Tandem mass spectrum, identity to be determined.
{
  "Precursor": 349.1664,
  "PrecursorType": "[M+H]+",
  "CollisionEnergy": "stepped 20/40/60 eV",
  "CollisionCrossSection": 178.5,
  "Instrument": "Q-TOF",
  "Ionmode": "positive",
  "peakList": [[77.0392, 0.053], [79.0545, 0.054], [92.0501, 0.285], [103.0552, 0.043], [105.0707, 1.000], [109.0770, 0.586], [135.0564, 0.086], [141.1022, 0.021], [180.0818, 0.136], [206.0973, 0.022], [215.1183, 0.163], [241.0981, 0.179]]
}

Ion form [M+H]+; neutral M computed as 349.1664 - 1.0073 = 348.1591.
Neutral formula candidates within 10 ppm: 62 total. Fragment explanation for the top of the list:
C20H20N4O2 +1.4 ppm, 100%
C10H18F2N10O2 +2.6 ppm, 100%
C12H24N6O4S +3.3 ppm, 100%
Fragment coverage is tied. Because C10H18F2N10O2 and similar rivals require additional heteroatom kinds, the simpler C20H20N4O2 is chosen (+1.4 ppm; RDBE 13).
Interpretation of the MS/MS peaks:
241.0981 C14H13N2O2+, loss of C6H8N2
215.1183 C13H15N2O+, loss of C7H6N2O
109.0770 C6H9N2+, loss of C14H12N2O2
105.0707 C8H9+, loss of C12H12N4O2
92.0501 C6H6N+, loss of C14H15N3O2
Annotation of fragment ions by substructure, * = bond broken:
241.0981 *C(=O)Nc1cccn(Cc2ccc(C)cc2)c1=O
215.1183 *Nc1cccn(Cc2ccc(C)cc2)c1=O
109.0770 *NCc1ccccn1
105.0707 *Cc1ccc(C)cc1
Answer: 3-{1-[(4-methylphenyl)methyl]-2-oxo-1,2-dihydropyridin-3-yl}-1-[(pyridin-2-yl)methyl]urea; C20H20N4O2; Cc1ccc(Cn2cccc(NC(=O)NCc3ccccn3)c2=O)cc1
Other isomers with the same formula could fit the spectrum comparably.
